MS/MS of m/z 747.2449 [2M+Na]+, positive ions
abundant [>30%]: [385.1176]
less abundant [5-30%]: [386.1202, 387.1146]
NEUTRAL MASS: 362.1276
FORMULA: C16H21F3N2O2S
INSTRUMENT: Bruker timsTOF Pro 2
COLLISION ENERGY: stepped 20/40/60 eV
CCS: 258.9
